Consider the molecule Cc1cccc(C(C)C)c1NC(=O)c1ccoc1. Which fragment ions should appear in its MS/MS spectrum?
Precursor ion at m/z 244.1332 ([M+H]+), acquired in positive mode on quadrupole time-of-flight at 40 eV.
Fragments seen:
MZ	INTENSITY	Annotation
91.0546	0.10	C7H7+
95.0132	1.00	C5H3O2+
106.0656	0.06	C7H8N+
134.0604	0.05	C8H8NO+
202.0864	0.02	C12H12NO2+
